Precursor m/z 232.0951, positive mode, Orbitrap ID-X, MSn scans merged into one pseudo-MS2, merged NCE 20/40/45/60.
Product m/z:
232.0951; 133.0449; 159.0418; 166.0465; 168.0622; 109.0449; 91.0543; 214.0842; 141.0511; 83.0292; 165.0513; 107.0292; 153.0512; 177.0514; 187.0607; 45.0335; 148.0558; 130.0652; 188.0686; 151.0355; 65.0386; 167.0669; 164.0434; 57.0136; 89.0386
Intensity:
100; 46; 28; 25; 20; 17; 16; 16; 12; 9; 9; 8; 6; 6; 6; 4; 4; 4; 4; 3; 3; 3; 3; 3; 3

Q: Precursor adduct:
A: [M+H]+
Q: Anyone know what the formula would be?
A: C11H12F3NO
Q: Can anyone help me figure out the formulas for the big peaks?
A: 166.0465 C9H6F2N+, 159.0418 C8H6F3+, 133.0449 C9H6F+
Q: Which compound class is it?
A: Organoheterocyclic compounds > Oxazinanes > Morpholines
Q: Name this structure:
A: Flumexadol
Q: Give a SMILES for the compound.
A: FC(F)(F)c1cccc(C2CNCCO2)c1
